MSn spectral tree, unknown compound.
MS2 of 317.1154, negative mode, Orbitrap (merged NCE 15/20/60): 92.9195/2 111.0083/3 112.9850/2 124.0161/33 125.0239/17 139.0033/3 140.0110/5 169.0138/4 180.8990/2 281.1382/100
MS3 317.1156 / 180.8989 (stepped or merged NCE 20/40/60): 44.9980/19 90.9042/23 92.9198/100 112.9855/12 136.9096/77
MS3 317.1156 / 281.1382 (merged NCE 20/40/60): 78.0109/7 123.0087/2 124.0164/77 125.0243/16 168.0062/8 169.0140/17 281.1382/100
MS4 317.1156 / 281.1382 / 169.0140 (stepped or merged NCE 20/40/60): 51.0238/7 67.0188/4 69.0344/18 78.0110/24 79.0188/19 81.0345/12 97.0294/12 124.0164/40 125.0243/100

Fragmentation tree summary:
C15H22ClO5-, minus ClH gives C15H21O5-, minus C8H16 gives C7H5O5-
So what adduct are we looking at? [M+Cl]-
Which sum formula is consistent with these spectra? C15H22O5
What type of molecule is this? Benzenoids > Benzene and substituted derivatives > Benzoic acids and derivatives
Compound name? Octyl gallate
Propose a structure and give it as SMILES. O(CCCCCCCC)C(=O)c1cc(O)c(O)c(O)c1
